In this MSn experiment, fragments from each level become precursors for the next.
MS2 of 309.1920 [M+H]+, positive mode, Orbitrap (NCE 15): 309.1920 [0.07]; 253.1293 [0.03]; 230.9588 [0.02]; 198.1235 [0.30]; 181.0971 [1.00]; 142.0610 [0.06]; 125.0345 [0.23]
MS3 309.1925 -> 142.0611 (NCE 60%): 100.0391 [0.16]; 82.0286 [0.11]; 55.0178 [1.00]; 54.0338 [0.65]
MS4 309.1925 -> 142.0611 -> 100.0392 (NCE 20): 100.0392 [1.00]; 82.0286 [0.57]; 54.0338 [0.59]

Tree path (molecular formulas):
C15H25N4O3+ -(C10H17NO)-> C5H8N3O2+ -(CH2N2)-> C4H6NO2+
Q: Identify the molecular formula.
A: C15H24N4O3
Q: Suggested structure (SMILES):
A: CC(C)(C)n1cc(CNC(=O)NCC2CCC2)c(=O)[nH]c1=O
